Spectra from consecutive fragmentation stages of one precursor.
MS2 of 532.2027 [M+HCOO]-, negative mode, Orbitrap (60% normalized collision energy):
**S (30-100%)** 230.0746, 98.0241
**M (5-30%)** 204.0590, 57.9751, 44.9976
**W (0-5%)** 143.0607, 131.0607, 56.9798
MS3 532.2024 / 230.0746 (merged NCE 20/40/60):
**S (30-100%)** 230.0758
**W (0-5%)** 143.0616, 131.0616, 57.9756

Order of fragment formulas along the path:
C28H30N5O4S-, minus C16H18N2O4 gives C12H12N3S-
Molecular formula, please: C27H29N5O2S. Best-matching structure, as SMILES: Cc1ccc2[nH]cc(CCNC(=O)CCC(=O)N3CCSc4c3c(C)nn4-c3ccccc3)c2c1.
